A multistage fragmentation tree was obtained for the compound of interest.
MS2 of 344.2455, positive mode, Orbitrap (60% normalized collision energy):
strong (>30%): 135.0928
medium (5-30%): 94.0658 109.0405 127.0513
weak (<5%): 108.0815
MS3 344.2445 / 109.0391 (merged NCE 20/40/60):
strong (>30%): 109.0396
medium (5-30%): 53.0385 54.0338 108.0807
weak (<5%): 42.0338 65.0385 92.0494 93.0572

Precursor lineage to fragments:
C19H30N5O+, minus C14H25N3 gives C5H5N2O+
ADDUCT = [M+H]+
FORMULA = C19H29N5O
SMILES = C(=O)(c1cc(C)nn1C(CC)CC)N(C)C1CCCc2c1cnn2C
